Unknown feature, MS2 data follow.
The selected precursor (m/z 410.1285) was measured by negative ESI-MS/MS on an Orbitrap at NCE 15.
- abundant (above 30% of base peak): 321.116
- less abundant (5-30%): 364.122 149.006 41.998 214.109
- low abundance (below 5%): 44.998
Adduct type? [M+HCOO]-. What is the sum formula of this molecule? C19H19N5OS. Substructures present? amide; nitrile; thioether; benzene ring; pyridine. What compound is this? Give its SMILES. CCc1c(C#N)c(SC(C(N)=O)c2ccccc2)nc(N(C)C)c1C#N.
